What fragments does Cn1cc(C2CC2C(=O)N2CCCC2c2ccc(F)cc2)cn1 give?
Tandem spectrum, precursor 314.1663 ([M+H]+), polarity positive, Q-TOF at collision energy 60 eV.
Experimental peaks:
mz_values = { 80.0498, 94.0653, 105.0453, 109.0452, 121.0764, 128.0623, 129.0709, 134.0523 };
intensity_values = { 20, 22, 11, 100, 24, 11, 10, 19 };
ion = ["C5H6N+", "C6H8N+", "", "C7H6F+", "C7H9N2+", "", "", "C9H7F+"]
Collision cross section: 172.0
